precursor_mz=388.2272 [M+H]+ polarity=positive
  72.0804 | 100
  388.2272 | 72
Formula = C26H29NO2
Precursor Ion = C26H30NO2+
Fragments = 72.0804 C4H10N+
Np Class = Shikimates and Phenylpropanoids / Flavonoids
Groups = phenol; tertiary amine; benzene ring
Smiles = CN(C)CCOc1ccc(C(=C(CC)c2ccccc2)c2ccc(O)cc2)cc1
Name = 4-Hydroxytamoxifen
Reported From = Penicillium aurantiacobrunneum
Instrument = Orbitrap ID-X
Collision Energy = 20% (normalized)
